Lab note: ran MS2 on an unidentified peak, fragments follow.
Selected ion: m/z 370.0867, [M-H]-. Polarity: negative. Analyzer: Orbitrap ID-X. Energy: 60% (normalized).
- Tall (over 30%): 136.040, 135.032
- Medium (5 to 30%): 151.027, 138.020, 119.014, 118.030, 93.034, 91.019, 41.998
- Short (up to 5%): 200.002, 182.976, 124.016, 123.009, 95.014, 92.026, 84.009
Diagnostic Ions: 41.998 = cyanate
Formula: C18H17N3O4S
Groups: amide; phenol; aniline nitrogen; sulfonamide; benzene ring; indole
Smiles: NC(=O)c1cc(S(=O)(=O)Nc2ccc3cc(C4CC4)[nH]c3c2)ccc1O
Name: CD73-IN-1
